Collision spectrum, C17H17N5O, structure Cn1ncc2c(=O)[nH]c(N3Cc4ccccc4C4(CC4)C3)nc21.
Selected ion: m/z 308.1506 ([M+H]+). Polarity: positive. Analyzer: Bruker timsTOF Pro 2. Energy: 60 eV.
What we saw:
94.0401=60 115.0547=211[C9H7+] 124.0510=224 127.0547=182[C10H7+] 128.0624=999[C10H8+] 130.0663=113[C9H8N+] 141.0706=85[C11H9+] 149.0462=262[C6H5N4O+]
Ion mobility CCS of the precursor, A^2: 177.2
